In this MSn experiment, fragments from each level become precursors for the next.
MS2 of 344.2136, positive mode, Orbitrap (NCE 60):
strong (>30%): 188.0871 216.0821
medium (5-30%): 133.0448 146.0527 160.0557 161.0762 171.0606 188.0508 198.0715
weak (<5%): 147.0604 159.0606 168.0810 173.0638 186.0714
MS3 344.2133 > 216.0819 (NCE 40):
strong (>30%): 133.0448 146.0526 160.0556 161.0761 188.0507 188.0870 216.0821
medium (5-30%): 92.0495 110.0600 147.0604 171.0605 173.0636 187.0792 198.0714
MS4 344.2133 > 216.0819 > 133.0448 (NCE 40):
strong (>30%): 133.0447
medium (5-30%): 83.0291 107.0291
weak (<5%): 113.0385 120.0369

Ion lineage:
C20H27FN3O+ -(C7H16N2)-> C13H11FNO+
Adduct	[M+H]+
Formula	C20H26FN3O
Smiles	CCCN1CCN(C(=O)c2cc(-c3ccc(F)cc3)cn2CC)CC1
Name	1-[1-ETHYL-4-(4-FLUOROPHENYL)-1H-PYRROLE-2-CARBONYL]-4-PROPYLPIPERAZINE
